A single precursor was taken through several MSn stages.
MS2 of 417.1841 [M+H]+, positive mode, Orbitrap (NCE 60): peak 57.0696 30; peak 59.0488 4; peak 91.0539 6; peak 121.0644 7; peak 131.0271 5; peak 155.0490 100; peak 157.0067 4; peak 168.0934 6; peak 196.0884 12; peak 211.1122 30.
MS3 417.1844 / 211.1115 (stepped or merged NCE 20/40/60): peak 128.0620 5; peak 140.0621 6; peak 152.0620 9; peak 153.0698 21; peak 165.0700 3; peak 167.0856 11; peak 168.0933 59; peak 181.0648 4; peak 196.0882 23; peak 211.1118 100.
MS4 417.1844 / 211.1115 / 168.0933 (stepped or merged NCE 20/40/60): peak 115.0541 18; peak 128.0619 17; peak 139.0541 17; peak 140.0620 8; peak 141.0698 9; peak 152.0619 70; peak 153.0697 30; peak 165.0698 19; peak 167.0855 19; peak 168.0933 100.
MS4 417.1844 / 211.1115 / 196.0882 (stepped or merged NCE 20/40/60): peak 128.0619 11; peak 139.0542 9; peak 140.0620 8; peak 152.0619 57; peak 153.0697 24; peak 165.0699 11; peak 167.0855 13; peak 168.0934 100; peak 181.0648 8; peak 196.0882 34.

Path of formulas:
C22H29N2O4S+, minus C7H14N2O3S gives C15H15O+, minus C2H3O gives C13H12+
C22H29N2O4S+, minus C7H14N2O3S gives C15H15O+, minus CH3 gives C14H12O+
Question: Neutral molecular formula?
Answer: C22H28N2O4S
Question: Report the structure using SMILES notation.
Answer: COCCOC(=O)C1=C(C)N=C2SC(C)C(=O)N2C1c1ccc(C(C)(C)C)cc1
